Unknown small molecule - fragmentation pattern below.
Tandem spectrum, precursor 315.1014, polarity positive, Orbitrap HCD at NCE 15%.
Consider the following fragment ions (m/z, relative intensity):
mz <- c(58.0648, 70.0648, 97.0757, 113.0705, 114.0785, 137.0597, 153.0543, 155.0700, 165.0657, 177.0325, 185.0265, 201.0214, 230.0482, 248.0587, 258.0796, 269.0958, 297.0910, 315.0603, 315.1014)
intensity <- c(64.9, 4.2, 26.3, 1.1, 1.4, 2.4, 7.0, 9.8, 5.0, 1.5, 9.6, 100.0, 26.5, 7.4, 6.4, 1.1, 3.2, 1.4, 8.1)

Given [M+H]+, one obtains M = 315.1014 - 1.0073 = 314.0941 Da.
The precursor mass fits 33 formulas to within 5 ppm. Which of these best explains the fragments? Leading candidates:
C11H12F2N6O3 +0.7 ppm, 100%
C13H18N2O5S +1.5 ppm, 100%
C16H15ClN4O +2.2 ppm, 96%
C11H20F2N2O2S2 +2.2 ppm, 97%
C15H15N4O2P +2.7 ppm, 94%
NOTE: C13H18N2O5S and C11H12F2N6O3 tie on coverage -> reporting C13H18N2O5S (+1.5 ppm, RDBE 6)
Assigned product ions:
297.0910 C13H17N2O4S+, loss of water (H2O)
230.0482 C9H12NO4S+, loss of C4H7NO
201.0214 C8H9O4S+, loss of C5H10N2O
185.0265 C8H9O3S+, loss of C5H10N2O2
97.0757 C5H9N2+, loss of C8H10O5S
70.0648 C4H8N+, loss of C9H11NO5S
58.0648 C3H8N+, loss of C10H11NO5S
Fragment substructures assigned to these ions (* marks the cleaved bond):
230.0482 *CNS(=O)(=O)c1ccc(OC)c(OC)c1
201.0214 *S(=O)(=O)c1ccc(OC)c(OC)c1
58.0648 *NC1CC1
The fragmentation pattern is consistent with O=S(=O)(NCC(=O)NC1CC1)c1ccc(OC)c(OC)c1, formula C13H18N2O5S.
